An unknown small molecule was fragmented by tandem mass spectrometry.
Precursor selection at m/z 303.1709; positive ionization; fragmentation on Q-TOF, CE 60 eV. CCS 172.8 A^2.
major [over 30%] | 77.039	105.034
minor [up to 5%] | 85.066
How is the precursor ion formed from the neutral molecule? [M+H]+
Based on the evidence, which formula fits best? C17H22N2O3
Write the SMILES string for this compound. O=C(c1ccccc1)N1CCN(C(=O)C2CCOCC2)CC1
